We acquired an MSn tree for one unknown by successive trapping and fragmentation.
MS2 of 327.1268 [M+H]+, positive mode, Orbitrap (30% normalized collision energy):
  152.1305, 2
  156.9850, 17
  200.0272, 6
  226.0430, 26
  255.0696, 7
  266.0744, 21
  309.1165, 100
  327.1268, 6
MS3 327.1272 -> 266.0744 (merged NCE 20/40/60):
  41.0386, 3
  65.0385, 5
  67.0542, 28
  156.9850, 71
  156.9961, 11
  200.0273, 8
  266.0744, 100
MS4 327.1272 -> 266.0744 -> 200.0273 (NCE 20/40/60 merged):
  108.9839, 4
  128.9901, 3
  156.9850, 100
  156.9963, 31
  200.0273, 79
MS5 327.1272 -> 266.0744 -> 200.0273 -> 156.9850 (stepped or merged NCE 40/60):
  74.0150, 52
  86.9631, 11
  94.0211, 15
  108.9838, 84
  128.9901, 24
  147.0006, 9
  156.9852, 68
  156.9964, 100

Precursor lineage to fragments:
C16H21ClFN2O2+ -(C2H7NO)-> C14H14ClFNO+ -(C5H6)-> C9H8ClFNO+ -(C2H5N)-> C7H3ClFO+
Question: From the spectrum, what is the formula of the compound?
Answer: C16H20ClFN2O2
Question: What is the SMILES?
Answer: O=C(c1c(F)cccc1Cl)N1CCN(CC(O)C2CC2)CC1
